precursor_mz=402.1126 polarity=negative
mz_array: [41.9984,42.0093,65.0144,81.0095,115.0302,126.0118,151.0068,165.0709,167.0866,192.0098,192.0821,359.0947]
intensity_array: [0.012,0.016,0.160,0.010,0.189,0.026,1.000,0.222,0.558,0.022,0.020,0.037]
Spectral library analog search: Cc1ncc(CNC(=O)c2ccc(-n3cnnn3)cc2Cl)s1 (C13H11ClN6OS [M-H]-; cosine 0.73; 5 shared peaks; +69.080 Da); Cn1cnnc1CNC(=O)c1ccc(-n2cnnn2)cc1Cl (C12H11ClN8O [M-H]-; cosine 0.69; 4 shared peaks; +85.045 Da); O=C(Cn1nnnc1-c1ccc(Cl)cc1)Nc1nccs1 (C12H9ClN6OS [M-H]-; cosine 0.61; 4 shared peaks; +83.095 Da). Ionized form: [M-H]-. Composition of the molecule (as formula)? C22H18ClN5O. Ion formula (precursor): C22H17ClN5O-. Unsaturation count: 16. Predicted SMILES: O=C(NCc1nnnn1-c1ccc(Cl)cc1)C(c1ccccc1)c1ccccc1. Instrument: Orbitrap ID-X, MSn scans merged into one pseudo-MS2. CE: merged NCE 20/30/40/60.
